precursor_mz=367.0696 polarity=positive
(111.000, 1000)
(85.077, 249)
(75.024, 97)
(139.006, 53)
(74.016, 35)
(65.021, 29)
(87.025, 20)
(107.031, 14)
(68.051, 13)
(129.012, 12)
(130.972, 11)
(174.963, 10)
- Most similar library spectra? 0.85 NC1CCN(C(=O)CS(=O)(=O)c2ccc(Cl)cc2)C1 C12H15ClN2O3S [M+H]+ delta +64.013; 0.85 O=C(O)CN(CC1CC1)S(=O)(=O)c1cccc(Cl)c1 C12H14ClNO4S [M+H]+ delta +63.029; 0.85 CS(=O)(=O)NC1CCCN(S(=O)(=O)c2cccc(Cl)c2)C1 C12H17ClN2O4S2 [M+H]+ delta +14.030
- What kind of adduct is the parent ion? [M+H]+
- Formulas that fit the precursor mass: C14H17ClF2N2O3S (+1.8 ppm), C13H19Cl2F3O4 (+2.9 ppm), C17H13ClF6 (+3.6 ppm), C9H20ClFN4O4S2 (+6.7 ppm); 166 CHNOPSFCl formulas within 10 ppm
- Which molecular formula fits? C14H17ClF2N2O3S
- Formula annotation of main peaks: 85.077 C4H9N2+; 75.024 C3H4FO+; 74.016 C3H3FO+
- What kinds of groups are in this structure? amide; sulfonamide; benzene ring; piperazine; aryl chloride
- Which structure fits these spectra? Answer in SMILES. CC(F)(F)CC(=O)N1CCN(S(=O)(=O)c2cccc(Cl)c2)CC1
- Instrument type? Bruker timsTOF Pro 2
- Collision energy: 60 eV
- Collision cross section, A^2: 179.2
